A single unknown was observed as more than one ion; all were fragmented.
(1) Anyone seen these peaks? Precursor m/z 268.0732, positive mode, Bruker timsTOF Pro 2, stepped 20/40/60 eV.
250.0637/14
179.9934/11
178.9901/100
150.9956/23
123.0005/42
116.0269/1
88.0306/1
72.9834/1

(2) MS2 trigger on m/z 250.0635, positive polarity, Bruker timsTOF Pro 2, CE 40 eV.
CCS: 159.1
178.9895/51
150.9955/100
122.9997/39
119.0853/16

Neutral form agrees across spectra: 267.0659 from 268.0732 as [M+H]+; 267.0668 from 250.0635 as [M+H-H2O]+.
{"formula": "C13H14ClNO3", "fragments": "from the [M+H]+ precursor, 250.0637 C13H13ClNO2+; 178.9901 C9H4ClO2+; 150.9956 C8H4ClO+; 123.0005 C7H4Cl+", "smiles": "c12occc1c(C(=O)NCC(C)(C)O)ccc2Cl"}
